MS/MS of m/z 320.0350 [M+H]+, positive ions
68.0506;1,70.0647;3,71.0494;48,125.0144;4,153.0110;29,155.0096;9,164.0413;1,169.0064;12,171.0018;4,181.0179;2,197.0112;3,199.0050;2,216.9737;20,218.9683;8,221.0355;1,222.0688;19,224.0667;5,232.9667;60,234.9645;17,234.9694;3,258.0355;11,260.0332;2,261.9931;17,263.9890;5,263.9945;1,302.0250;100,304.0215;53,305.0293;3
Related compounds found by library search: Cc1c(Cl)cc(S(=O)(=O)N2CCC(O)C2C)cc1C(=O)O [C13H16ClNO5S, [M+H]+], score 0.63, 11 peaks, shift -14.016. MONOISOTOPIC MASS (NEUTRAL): 319.0281. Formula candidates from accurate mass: C8H4F3N7O4 (+0.1 ppm), C12H14ClNO5S (-1.2 ppm), C10H17Cl2FNO3P (-9.4 ppm); 79 CHNOPSFCl formulas within 10 ppm. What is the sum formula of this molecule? C12H14ClNO5S. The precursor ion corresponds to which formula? C12H15ClNO5S+. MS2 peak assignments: 302.0250 C12H13ClNO4S+; 261.9931 C9H9ClNO4S+; 258.0355 C11H13ClNO2S+; 232.9667 C8H6ClO4S+; 216.9737 C8H6ClO3S+; 169.0064 C8H6ClO2+; 153.0110 C8H6ClO+; 71.0494 C4H7O+. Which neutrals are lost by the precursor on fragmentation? H2O (water) to 302.0250. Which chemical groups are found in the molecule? carboxylic acid; alcohol; sulfonamide; benzene ring; aryl chloride. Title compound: 3-chloro-5-{[2-(hydroxymethyl)azetidin-1-yl]sulfonyl}-2-methylbenzoic acid. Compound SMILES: Cc1c(Cl)cc(S(=O)(=O)N2CCC2CO)cc1C(=O)O. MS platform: Bruker timsTOF Pro 2. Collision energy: 20 eV. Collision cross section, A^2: 168.3.
